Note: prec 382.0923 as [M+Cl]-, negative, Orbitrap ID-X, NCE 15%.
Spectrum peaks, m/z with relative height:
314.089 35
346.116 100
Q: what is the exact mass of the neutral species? 347.1230
Possible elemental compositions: C15H17N5O5 (-0.2 ppm), C10H20F3N5O3S (-2.9 ppm), C12H23F2NO6S (+4.3 ppm); 36 CHNOPSFCl formulas within 5 ppm
Identify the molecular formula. C15H17N5O5
Structure, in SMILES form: COC(=O)Cn1c(NCc2ccco2)nc2c1c(=O)n(C)c(=O)n2C
